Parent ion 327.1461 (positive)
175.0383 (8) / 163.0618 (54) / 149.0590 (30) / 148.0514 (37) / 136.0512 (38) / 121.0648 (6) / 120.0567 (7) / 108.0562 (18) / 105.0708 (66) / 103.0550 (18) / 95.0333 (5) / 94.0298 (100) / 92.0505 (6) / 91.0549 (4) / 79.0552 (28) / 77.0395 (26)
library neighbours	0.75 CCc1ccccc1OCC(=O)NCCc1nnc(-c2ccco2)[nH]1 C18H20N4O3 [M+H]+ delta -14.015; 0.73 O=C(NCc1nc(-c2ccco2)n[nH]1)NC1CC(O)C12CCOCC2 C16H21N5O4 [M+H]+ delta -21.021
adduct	[M+H]+
candidate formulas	C17H18N4O3 (+2.9 ppm), C11H20F2N4O5 (-4.1 ppm), C14H22ClF3N2O (+4.7 ppm), C7H19ClF4N8 (+9.5 ppm); 44 CHNOPSFCl formulas within 10 ppm
formula	C17H18N4O3
fragments	163.0618 C7H7N4O+, 149.0590 C9H9O2+, 148.0514 C7H6N3O+, 136.0512 C6H6N3O+, 105.0708 C8H9+
diagnostic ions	77.0395 = phenyl
groups	amide, benzene ring, furan
smiles	Cc1cccc(C)c1OCC(=O)NCc1nc(-c2ccco2)n[nH]1
instrument	Bruker timsTOF Pro 2
collision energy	60 eV
ccs	183.7
